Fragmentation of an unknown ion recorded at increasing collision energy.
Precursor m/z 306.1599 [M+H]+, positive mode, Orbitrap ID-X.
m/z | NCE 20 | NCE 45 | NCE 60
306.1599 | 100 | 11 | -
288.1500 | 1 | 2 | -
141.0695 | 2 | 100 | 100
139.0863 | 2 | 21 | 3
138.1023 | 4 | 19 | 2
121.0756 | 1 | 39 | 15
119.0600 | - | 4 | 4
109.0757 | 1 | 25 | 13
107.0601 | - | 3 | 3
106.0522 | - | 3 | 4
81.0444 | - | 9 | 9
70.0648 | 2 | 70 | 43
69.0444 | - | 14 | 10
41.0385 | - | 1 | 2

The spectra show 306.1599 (C19H20N3O+) as the strongest signal at low energy, with 141.0695 (C11H9+) taking its place at high energy.
Main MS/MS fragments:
141.0695 C11H9+; 138.1023 C7H12N3+; 121.0756 C7H9N2+; 109.0757 C6H9N2+; 70.0648 C4H8N+; 69.0444 C3H5N2+
What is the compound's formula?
C19H19N3O
What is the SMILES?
O=C(Cc1cccc2ccccc12)N1CC(Cn2ccnc2)C1
